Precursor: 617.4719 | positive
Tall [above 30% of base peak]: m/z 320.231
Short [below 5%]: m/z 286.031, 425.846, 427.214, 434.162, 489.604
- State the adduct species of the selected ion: [2M+Na]+
- What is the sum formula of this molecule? C16H31N3O2
- double_bond_equivalents: 3
- Which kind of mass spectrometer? Bruker timsTOF Pro 2
- Which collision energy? 60 eV
- CCS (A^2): 260.1
